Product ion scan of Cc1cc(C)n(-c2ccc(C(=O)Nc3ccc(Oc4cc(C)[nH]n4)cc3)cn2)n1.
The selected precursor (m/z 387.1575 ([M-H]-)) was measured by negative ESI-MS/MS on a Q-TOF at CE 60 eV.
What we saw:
mz,intensity,formula
214.0637,2,C11H8N3O2-
172.0889,6,C10H10N3-
134.0242,8,C7H4NO2-
97.0409,7,C4H5N2O-
96.0334,3,
95.0617,100,C5H7N2-
81.0460,3,C4H5N2-
